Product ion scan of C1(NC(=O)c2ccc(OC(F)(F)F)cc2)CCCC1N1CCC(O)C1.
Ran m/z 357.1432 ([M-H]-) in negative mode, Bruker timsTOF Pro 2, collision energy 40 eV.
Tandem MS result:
strong (>30%): 84.9909 161.0210
medium (5-30%): 357.1429 204.0274 161.0258
weak (<5%): 270.0758
CCS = 182.4
